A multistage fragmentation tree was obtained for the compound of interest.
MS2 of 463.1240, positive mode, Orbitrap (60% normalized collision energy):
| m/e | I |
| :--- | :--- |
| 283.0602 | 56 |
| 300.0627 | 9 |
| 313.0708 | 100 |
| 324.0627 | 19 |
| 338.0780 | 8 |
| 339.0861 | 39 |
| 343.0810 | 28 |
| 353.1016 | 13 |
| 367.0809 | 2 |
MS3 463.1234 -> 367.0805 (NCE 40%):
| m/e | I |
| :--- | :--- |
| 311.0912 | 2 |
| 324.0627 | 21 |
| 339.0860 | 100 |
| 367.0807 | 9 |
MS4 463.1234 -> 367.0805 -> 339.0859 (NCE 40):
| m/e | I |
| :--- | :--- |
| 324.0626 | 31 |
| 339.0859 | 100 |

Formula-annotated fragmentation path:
C22H23O11+ -(C2H8O4)-> C20H15O7+ -(CO)-> C19H15O6+
State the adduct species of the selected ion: [M+H]+
From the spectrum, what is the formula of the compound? C22H22O11
SMILES: COc1cc2oc(-c3ccc(O)c(O)c3)cc(=O)c2c(O)c1C1OC(CO)C(O)C(O)C1O
Structure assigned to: Swertiajaponin
Which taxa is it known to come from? Swertia japonica, Swertia leducii and 5 more
